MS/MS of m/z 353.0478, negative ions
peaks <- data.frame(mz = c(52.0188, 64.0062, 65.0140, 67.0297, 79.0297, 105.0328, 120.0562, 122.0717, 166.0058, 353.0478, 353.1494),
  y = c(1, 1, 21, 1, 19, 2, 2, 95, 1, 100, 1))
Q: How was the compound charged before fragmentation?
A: [M-H]-
Q: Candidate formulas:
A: C16H12F2O7 (-0.1 ppm), C12H8F6N4O2 (-0.2 ppm), C14H15ClN4O3S (-0.7 ppm), C10H13F3N6OS2 (+1.8 ppm); 77 CHNOPSFCl formulas within 5 ppm
Q: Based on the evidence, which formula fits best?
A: C14H15ClN4O3S
Q: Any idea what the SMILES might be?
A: Cc1ccc(Cl)cc1NC(=O)c1cc2n(n1)CCN(C)S2(=O)=O
Q: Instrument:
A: Orbitrap ID-X
Q: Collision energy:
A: stepped or merged NCE 20/30/60
